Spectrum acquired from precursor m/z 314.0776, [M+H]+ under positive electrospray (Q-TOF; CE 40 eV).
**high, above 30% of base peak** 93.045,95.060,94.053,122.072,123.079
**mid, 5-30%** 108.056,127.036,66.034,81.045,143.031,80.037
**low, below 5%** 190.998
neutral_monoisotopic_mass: 313.0697. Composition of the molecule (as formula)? C13H13F2N3O2S. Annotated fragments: 127.036 C7H5F2+, 122.072 C6H8N3+, 95.060 C5H7N2+, 94.053 C5H6N2+, 93.045 C5H5N2+. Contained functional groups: sulfonamide; benzene ring; aryl fluoride. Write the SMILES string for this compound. Cc1cc(F)c(S(=O)(=O)N(C)Cc2cnccn2)cc1F. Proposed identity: 2,5-difluoro-N,4-dimethyl-N-[(pyrazin-2-yl)methyl]benzene-1-sulfonamide.
